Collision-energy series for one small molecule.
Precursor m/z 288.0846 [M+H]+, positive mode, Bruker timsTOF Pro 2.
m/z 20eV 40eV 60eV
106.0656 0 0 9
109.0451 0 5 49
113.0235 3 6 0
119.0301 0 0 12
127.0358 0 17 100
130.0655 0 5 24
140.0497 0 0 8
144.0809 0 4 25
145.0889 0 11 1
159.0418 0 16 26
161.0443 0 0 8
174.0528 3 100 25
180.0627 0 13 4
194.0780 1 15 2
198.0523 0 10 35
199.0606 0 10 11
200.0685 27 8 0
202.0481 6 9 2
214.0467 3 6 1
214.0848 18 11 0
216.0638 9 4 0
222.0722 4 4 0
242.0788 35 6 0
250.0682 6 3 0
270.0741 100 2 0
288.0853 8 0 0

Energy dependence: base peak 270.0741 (C13H11F3NO2+) at low CE -> 127.0358 (C7H5F2+) at high CE.
FRAGMENTS	270.0741 C13H11F3NO2+, 242.0788 C12H11F3NO+, 214.0848 C11H11F3N+, 200.0685 C10H9F3N+, 199.0606 C10H8F3N+, 198.0523 C10H7F3N+, 194.0780 C11H10F2N+, 174.0528 C8H7F3N+
FORMULA	C13H12F3NO3
SMILES	Cc1ccc(NC(=O)C2CC2C(=O)O)cc1C(F)(F)F
